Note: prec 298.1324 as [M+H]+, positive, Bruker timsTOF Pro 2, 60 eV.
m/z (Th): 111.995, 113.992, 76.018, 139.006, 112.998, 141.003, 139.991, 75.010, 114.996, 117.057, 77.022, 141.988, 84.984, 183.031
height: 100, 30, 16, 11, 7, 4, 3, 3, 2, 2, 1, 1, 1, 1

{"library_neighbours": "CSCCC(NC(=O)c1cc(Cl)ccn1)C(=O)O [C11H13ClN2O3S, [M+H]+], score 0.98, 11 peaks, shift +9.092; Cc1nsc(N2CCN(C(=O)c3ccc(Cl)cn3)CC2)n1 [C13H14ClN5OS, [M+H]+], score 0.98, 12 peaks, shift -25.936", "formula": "C14H20ClN3O2", "fragments": "139.991 C6H3ClNO+, 139.006 C6H4ClN2+, 111.995 C5H3ClN+, 76.018 C5H2N+", "smiles": "CC1CN(C(=O)c2ccc(Cl)cn2)CC(C)N1CCO"}
